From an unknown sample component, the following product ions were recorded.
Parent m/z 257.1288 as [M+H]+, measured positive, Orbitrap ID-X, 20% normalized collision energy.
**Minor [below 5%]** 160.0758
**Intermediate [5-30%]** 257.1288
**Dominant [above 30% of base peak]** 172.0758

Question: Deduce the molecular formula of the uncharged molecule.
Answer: C15H16N2O2
Question: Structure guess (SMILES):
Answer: COc1ccc2cccnc2c1CNC(=O)C1CC1
